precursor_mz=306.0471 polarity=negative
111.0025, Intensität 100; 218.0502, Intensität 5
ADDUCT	[M-H]-
FORMULA	C14H14ClN3OS
NAME	N-(3-chloro-4-methylphenyl)-3-(pyrimidin-2-ylsulfanyl)propanamide
SMILES	Cc1ccc(NC(=O)CCSc2ncccn2)cc1Cl
INSTRUMENT	Bruker timsTOF Pro 2
COLLISION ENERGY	stepped 20/40/60 eV
CCS	177.7
